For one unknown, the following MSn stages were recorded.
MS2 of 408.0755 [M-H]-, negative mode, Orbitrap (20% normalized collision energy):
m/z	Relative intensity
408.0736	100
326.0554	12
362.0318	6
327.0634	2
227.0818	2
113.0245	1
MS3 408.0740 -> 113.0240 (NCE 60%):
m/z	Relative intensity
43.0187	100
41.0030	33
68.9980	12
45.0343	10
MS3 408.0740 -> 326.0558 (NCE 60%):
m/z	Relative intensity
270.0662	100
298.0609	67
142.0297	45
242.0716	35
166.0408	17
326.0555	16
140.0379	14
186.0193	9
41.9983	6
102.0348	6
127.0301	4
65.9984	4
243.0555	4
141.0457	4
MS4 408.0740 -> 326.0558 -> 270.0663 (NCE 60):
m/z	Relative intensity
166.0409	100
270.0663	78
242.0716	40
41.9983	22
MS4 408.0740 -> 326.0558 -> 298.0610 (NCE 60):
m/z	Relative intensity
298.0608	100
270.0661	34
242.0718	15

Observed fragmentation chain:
C21H15ClN3O4- -(C2H7ClO)-> C19H8N3O3- -(C2O2)-> C17H8N3O-
C21H15ClN3O4- -(C2H7ClO)-> C19H8N3O3- -(CO)-> C18H8N3O2-
Question: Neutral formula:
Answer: C21H16ClN3O4
Question: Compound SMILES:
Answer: CCOC(=O)c1c(Nc2ccccc2Cl)oc(C=C2C=Nc3ncccc32)c1O
Question: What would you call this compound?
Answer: Cdc7-IN-1
